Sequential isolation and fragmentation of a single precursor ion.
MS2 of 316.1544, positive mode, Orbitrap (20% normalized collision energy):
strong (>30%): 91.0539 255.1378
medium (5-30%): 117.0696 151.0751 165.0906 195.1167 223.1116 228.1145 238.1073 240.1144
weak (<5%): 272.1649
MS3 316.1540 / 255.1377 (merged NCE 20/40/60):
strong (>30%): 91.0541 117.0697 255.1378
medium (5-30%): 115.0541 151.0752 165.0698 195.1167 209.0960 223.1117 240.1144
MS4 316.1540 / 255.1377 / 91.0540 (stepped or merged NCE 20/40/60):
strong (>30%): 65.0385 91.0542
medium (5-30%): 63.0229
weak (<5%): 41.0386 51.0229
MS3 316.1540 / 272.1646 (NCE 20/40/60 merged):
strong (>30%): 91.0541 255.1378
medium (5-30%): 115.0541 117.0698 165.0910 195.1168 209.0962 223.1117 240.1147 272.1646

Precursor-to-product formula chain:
C18H22NO4+, minus CH3NO2 gives C17H19O2+, minus C10H12O2 gives C7H7+
C18H22NO4+, minus CO2 gives C17H22NO2+
adduct: [M+H]+
formula: C18H21NO4
smiles: COc1ccc(CCNC(=O)OCc2ccccc2)cc1OC
